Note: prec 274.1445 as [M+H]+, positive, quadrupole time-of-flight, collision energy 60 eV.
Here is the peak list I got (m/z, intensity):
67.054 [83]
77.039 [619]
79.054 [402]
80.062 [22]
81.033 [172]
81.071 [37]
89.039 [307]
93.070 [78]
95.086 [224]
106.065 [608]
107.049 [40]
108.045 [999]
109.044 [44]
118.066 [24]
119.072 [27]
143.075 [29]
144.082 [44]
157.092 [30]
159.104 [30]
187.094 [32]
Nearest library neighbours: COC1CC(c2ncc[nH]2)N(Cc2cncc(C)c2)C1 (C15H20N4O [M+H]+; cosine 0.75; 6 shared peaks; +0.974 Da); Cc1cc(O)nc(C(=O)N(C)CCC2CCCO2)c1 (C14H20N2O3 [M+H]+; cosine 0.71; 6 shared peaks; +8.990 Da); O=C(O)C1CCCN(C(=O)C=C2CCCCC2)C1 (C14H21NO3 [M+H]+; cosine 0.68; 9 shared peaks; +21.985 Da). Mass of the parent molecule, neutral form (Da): 273.1365. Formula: C16H19NO3. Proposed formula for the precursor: C16H20NO3+. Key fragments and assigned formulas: 108.045 C6H6NO+; 106.065 C7H8N+; 95.086 C7H11+; 89.039 C7H5+; 81.033 C5H5O+; 79.054 C6H7+; 77.039 C6H5+; 67.054 C5H7+. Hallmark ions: 77.039 = phenyl. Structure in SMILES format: O=C(O)Cc1ccc(NC(=O)C2CCC=CCC2)cc1. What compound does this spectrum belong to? 2-[4-(cyclohept-4-ene-1-amido)phenyl]acetic acid.
